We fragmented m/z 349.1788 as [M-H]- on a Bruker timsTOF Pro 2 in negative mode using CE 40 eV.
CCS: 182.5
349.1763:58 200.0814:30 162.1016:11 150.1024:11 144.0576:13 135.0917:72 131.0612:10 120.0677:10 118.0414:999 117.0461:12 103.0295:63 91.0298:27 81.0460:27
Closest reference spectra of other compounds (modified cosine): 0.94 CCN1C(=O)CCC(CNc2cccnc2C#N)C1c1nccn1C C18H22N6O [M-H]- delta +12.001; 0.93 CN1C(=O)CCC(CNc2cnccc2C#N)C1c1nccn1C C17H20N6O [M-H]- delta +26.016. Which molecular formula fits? C19H22N6O. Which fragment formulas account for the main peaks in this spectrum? 135.0917 C8H11N2-, 118.0414 C6H4N3-, 103.0295 C6H3N2-. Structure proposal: Cn1ccnc1C1C(CNc2cccnc2C#N)CCC(=O)N1C1CC1.
